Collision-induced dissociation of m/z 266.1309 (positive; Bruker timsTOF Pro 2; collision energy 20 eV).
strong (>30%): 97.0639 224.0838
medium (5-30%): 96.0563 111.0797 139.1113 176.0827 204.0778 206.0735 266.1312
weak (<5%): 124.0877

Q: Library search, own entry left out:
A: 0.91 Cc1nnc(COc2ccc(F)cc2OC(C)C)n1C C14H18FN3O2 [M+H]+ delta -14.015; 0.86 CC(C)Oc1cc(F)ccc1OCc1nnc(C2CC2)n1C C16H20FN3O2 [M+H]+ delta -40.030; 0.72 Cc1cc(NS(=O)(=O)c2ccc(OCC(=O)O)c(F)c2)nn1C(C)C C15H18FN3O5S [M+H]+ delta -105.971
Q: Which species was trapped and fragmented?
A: [M+H]+
Q: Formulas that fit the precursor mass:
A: C13H16FN3O2 (+3.7 ppm), C8H17ClFN7 (+6.9 ppm), C16H15N3O (+8.0 ppm); 11 CHNOPSFCl formulas within 10 ppm
Q: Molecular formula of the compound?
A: C13H16FN3O2
Q: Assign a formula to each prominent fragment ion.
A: 224.0838 C10H11FN3O2+, 206.0735 C10H9FN3O+, 204.0778 C10H10N3O2+, 139.1113 C9H15O+
Q: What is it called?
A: 5-{[4-fluoro-2-(propan-2-yloxy)phenoxy]methyl}-1-methyl-1H-1,2,4-triazole
Q: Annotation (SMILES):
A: CC(C)Oc1cc(F)ccc1OCc1ncnn1C
